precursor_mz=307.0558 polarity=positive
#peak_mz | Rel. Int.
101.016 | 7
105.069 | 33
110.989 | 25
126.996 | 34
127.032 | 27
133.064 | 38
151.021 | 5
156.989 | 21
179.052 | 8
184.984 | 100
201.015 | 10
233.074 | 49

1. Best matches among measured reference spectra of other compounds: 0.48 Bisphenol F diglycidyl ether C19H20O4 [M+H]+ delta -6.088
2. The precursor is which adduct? [M+H]+
3. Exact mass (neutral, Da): 306.0497
4. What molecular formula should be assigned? C14H14N2O2S2
5. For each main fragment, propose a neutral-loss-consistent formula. 233.074 C12H13N2OS+; 184.984 C6H5N2OS2+; 133.064 C9H9O+; 126.996 C4H3N2OS+; 105.069 C8H9+
6. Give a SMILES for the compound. CCOc1ccccc1C1SCC(=O)N1c1nccs1
7. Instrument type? Orbitrap ID-X
8. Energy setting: NCE 30%
